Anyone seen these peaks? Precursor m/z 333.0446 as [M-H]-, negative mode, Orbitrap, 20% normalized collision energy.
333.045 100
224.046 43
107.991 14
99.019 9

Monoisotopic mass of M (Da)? 334.0524
Elemental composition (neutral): C17H10N4O2S
What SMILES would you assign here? c1(C(=O)Nc2ccc3nc(-c4ccco4)[nH]c3c2)sccc1C#N
